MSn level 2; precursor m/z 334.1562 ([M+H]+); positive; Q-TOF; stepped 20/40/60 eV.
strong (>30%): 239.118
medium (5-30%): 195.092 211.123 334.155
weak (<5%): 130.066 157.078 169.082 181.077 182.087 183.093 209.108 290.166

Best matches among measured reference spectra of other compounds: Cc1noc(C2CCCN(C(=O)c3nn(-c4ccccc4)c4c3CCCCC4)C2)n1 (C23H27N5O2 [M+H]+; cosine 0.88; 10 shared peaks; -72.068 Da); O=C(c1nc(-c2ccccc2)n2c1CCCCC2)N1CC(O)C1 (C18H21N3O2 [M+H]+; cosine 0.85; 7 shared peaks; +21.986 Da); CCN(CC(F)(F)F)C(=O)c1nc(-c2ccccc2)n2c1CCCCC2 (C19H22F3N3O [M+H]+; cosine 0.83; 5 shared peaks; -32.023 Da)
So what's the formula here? C20H19N3O2
Key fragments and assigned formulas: 239.118 C15H15N2O+, 211.123 C14H15N2+, 195.092 C13H11N2+
Single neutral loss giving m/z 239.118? C5H5NO
Compound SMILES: c1(-n2nc(C(=O)Oc3cccnc3)c3c2CCCCC3)ccccc1
Which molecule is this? pyridin-3-yl 1-phenyl-1H,4H,5H,6H,7H,8H-cyclohepta[c]pyrazole-3-carboxylate
